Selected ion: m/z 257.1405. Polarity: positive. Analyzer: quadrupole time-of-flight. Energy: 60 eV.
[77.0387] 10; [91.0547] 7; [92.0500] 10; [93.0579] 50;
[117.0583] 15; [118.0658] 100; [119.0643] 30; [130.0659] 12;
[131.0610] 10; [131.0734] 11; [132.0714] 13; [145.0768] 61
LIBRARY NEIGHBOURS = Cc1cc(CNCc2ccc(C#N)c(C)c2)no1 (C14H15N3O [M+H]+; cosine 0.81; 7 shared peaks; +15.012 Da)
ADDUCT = [M+H]+
FORMULA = C14H16N4O
GROUPS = amide; pyridine; pyrazole
SMILES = Cc1cc(-c2cc(NC(=O)C3(C)CC3)[nH]n2)ccn1
